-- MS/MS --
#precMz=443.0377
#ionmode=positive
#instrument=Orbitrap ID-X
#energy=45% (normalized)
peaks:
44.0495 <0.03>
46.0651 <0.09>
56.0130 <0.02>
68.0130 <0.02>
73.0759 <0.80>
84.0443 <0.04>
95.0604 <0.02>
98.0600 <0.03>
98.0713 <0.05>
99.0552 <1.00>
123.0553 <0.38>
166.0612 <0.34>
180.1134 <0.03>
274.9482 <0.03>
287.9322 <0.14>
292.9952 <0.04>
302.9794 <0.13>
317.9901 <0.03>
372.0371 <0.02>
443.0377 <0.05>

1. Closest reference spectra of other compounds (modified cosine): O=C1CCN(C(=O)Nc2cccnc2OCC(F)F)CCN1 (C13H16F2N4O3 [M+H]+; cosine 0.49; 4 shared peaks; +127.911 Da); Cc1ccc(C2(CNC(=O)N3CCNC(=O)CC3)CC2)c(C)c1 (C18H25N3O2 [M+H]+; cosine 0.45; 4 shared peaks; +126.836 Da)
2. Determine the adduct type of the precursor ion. [M+H]+
3. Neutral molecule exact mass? 442.0302
4. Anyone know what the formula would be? C16H16FIN4O2
5. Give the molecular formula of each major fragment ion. 166.0612 C7H8N3O2+; 123.0553 C6H7N2O+; 73.0759 C3H9N2+; 46.0651 C2H8N+; 44.0495 C2H6N+
6. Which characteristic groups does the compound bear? benzene ring; pyrimidine; aryl fluoride
7. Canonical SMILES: n1(C2CC2)c(=O)cc(N=CN(C)C)n(-c2ccc(I)cc2F)c1=O
